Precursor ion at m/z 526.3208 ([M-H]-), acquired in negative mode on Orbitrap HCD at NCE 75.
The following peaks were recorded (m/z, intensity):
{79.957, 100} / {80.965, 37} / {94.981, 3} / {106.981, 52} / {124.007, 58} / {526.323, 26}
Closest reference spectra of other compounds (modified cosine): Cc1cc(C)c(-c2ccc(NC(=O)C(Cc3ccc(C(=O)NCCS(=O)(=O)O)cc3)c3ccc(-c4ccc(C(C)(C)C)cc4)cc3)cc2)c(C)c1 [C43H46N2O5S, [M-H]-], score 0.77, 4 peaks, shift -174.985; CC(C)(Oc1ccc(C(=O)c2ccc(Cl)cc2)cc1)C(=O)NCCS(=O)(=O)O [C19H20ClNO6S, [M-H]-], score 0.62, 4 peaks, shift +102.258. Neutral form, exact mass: 527.3281. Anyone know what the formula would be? C28H49NO6S. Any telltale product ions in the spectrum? 124.007 = taurine, 79.957 = SO3 radical anion. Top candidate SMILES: CCC1C(O)C2C3CCC(C(C)CCC(=O)NCCS(=O)(=O)O)C3(C)CCC2C2(C)CCC(O)CC12. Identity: Tauro-Obeticholic acid.
